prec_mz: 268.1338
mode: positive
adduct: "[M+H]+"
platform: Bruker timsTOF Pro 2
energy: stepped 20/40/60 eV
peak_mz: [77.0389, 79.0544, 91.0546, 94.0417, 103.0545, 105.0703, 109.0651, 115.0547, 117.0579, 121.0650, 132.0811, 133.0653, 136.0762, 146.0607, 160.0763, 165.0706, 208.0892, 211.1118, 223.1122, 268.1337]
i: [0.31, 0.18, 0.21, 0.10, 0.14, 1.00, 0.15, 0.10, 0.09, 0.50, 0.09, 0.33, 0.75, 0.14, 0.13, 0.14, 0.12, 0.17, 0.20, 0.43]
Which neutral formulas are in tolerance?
C12H20F3NS (-1.2 ppm), C17H17NO2 (+2.2 ppm), C12H18ClN5 (+5.4 ppm), C10H14FN7O (+8.0 ppm); 16 CHNOPSFCl formulas within 10 ppm
Best-fit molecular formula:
C17H17NO2
What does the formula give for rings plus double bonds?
10
What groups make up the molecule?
amide; methoxy; benzene ring
What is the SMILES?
COc1cccc(CNC(=O)C2Cc3ccccc32)c1
